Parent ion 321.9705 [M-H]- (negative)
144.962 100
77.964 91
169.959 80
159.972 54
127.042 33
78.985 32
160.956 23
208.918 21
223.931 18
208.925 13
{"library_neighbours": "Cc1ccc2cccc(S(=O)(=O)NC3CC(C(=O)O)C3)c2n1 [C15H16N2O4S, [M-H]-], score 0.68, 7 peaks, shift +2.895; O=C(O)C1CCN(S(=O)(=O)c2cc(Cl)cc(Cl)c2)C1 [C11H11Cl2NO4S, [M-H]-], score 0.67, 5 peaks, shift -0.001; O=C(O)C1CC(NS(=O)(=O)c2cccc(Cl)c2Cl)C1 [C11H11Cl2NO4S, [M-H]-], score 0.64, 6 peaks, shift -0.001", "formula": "C11H11Cl2NO4S", "fragments": "208.925 C6H3Cl2O2S-; 144.962 C6H3Cl2-; 77.964 NO2S-", "name": "2-[1-(3,4-dichlorobenzenesulfonamido)cyclopropyl]acetic acid", "smiles": "O=C(O)CC1(NS(=O)(=O)c2ccc(Cl)c(Cl)c2)CC1", "instrument": "Bruker timsTOF Pro 2", "collision_energy": "60 eV", "ccs": "245.5"}
